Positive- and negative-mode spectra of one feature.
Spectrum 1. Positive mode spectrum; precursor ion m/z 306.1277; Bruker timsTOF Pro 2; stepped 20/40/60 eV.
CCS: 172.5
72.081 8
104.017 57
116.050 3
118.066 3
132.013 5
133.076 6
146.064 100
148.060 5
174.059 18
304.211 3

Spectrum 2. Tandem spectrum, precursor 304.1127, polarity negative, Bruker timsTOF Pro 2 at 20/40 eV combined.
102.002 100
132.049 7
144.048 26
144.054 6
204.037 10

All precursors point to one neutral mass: 305.1204 from 306.1277 as [M+H]+; 305.1200 from 304.1127 as [M-H]-.
Q: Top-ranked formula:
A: C15H19N3O2S
Q: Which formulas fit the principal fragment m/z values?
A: from the [M-H]- precursor, 204.037 C10H8N2OS-, 144.048 C6H10NOS-, 132.049 C5H10NOS-, 102.002 C3H4NOS-
Q: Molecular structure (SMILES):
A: Cc1ccccc1-c1noc(CSCC(=O)NC(C)C)n1
